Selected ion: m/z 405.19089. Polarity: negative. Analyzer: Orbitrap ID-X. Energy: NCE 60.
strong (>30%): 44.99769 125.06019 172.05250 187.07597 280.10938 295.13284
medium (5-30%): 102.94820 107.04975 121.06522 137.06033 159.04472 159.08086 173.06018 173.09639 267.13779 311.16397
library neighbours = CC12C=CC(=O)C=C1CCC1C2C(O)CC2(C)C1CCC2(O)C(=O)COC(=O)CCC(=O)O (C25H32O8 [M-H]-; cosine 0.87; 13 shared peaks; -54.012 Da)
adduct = [M+HCOO]-
formula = C21H28O5
fragments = 295.13284 C19H19O3-; 280.10938 C18H16O3-; 125.06019 C7H9O2-
rdbe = 8
groups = ketone; alcohol; steroid-type tetracycle
name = prednisolone
smiles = CC12C=CC(=O)C=C1CCC1C2C(O)CC2(C)C1CCC2(O)C(=O)CO
